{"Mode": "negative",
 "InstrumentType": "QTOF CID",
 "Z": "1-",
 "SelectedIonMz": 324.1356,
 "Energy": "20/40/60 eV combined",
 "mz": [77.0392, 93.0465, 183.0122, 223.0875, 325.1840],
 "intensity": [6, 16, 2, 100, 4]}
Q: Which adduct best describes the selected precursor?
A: [M-H]-
Q: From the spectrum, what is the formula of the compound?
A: C18H19N3O3
Q: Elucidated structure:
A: c1ccc(CC(C(=O)Nc2ccncc2)N2CCCOC2=O)cc1
Q: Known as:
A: 2-(2-oxo-1,3-oxazinan-3-yl)-3-phenyl-N-(pyridin-4-yl)propanamide
